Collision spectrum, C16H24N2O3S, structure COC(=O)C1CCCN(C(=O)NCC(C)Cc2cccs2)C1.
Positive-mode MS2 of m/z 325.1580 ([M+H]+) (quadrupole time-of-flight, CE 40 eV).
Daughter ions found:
84.0816: 100 "C5H10N+"
112.0763: 62 "C6H10NO+"
144.1024: 55 "C7H14NO2+"
142.0867: 44 "C7H12NO2+"
115.0760: 20 "C6H11O2+"
97.0114: 10 "C5H5S+"
70.0661: 5 "C4H8N+"
73.0657: 4 "C4H9O+"
137.0426: 4 "C8H9S+"
82.0659: 3 "C5H8N+"
110.0606: 2 "C6H8NO+"
83.0502: 2 "C5H7O+"
